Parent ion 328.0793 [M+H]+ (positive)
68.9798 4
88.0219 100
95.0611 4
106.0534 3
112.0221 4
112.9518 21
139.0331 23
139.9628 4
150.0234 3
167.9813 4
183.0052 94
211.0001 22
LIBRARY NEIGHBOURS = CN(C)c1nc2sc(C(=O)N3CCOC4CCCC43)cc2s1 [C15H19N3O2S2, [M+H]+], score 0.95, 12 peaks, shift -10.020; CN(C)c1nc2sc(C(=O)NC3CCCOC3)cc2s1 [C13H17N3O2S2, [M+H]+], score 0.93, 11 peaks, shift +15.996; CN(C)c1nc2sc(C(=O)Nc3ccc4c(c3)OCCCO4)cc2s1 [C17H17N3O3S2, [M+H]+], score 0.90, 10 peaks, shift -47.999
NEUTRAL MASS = 327.0711
FORMULA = C13H17N3O3S2
SMILES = CN(C)c1nc2sc(C(=O)NCC3COCCO3)cc2s1
NAME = 2-(dimethylamino)-N-[(1,4-dioxan-2-yl)methyl]thieno[2,3-d][1,3]thiazole-5-carboxamide
INSTRUMENT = Bruker timsTOF Pro 2
COLLISION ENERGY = 60 eV
CCS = 176.1
